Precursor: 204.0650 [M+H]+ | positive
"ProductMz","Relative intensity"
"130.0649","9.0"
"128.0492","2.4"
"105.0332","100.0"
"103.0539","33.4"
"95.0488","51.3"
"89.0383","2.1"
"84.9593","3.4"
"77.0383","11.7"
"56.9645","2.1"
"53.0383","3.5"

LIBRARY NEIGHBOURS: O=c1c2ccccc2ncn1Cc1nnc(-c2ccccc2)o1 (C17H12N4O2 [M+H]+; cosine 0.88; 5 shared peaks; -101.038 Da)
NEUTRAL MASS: 203.0582
FORMULA: C11H9NO3
PRECURSOR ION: C11H10NO3+
FRAGMENTS: 130.0649 C9H8N+, 77.0383 C6H5+
SMILES: Cc1nc(C(=O)O)c(-c2ccccc2)o1
INSTRUMENT: Orbitrap ID-X
COLLISION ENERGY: NCE 60
